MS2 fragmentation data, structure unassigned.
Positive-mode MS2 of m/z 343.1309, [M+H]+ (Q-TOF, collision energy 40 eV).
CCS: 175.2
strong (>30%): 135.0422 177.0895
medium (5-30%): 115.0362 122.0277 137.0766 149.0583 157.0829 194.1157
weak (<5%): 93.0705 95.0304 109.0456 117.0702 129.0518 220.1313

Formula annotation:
C13H21F3N2O3S
Connectivity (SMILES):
CC(NS(C)(=O)=O)C(=O)NC12CCC(C(F)(F)F)(CC1)CC2
